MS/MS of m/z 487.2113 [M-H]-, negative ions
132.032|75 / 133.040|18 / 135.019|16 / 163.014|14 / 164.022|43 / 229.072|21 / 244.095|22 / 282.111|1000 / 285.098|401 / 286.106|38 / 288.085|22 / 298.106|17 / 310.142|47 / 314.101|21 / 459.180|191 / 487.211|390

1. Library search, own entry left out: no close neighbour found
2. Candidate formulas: C20H38FO10P (-0.2 ppm), C30H32O6 (-2.7 ppm), C19H38Cl2N4O6 (+3.6 ppm), C23H32N6O4S (-4.1 ppm); 121 CHNOPSFCl formulas within 5 ppm
3. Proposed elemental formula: C23H32N6O4S
4. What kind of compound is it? Benzenoids > Benzene and substituted derivatives > Benzenesulfonamides
5. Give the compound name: 2-[2-ethoxy-5-(4-ethylpiperazin-1-yl)sulfonylphenyl]-5-methyl-7-propyl-1H-imidazo[5,1-f][1,2,4]triazin-4-one
6. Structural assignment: C1CN(CC)CCN1S(=O)(=O)c1ccc(OCC)c(-c2nc(=O)c3c(C)nc(CCC)n3[nH]2)c1
7. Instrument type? Orbitrap ID-X
8. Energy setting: stepped or merged NCE 20/45/60
